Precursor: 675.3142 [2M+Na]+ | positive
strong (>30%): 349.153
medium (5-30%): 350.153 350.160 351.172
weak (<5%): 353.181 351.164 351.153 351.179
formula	C19H22N2O3
fragments	349.153 C19H22N2NaO3+
instrument	Bruker timsTOF Pro 2
collision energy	stepped 20/40/60 eV
ccs	258.8
